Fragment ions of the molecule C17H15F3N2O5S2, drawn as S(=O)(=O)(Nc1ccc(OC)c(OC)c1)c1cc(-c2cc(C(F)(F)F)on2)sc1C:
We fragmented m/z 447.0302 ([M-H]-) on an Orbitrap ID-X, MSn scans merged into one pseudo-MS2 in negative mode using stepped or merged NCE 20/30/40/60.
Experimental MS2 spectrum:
INTENSE (> 30 %): m/z 65.9984, 68.9957, 136.0014
MODERATE (5–30 %): m/z 230.9968, 447.0300
FAINT (≤ 5 %): m/z 109.0118, 162.0018, 232.0046
